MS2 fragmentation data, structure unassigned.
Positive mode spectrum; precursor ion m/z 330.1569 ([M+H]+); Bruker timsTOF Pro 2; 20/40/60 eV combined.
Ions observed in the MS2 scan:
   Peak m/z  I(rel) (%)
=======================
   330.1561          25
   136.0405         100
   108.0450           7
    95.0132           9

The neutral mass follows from [M+H]+ as 330.1569 - 1.0073 = 329.1496 Da.
formula_candidates=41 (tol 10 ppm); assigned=C16H19N5O3; error=+2.5 ppm; rdbe=10
Key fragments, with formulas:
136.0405 C7H6NO2+, loss of C9H14N4O
108.0450 C6H6NO+, loss of C10H14N4O2
Q: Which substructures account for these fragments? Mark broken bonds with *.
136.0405 *C(=O)c1ccc(=O)n(C)c1
108.0450 *c1ccc(=O)n(C)c1
Spectrum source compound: COc1ccnc(N2CCN(C(=O)c3ccc(=O)n(C)c3)CC2)n1, C16H19N5O3.
